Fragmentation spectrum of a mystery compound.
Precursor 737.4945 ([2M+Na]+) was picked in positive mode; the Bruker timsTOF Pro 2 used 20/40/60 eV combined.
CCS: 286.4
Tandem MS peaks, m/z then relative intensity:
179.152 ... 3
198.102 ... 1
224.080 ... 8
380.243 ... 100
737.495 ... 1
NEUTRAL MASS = 357.2529
FORMULA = C20H31N5O
GROUPS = tertiary amine; urea; benzene ring; piperidine; pyrazole
SMILES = CC(C)CN1CCC(NC(=O)NCCc2nn(C)c3ccccc23)CC1
